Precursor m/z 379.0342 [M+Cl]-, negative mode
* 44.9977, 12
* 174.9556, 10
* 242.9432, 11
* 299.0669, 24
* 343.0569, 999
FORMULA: C14H14F2N2O4S
FRAGMENTS: 343.0569 C14H13F2N2O4S-
SMILES: O=C(NC1CCOCCC1(F)F)c1cc2sc(C(=O)O)cc2[nH]1
INSTRUMENT: Orbitrap ID-X
COLLISION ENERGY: NCE 15
